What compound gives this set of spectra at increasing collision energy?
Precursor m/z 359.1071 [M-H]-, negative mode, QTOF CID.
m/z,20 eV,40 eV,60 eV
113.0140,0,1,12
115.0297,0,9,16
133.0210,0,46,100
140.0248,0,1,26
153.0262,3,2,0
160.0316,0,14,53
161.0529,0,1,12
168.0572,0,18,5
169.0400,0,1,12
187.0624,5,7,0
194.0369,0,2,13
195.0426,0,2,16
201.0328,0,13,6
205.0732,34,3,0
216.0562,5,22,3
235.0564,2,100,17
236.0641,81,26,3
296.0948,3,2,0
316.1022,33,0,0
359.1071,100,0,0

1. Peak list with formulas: 316.1022 C15H12F2N5O-; 236.0641 C11H8F2N3O-; 169.0400 C10H5N2O-; 168.0572 C10H6N3-; 160.0316 C8H3FN3-; 140.0248 C8H2N3-
2. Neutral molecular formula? C16H14F2N6O2
3. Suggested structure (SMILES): Cn1cc(N2CC(c3nc(-c4ccc(C(F)F)nc4)no3)CC2=O)cn1
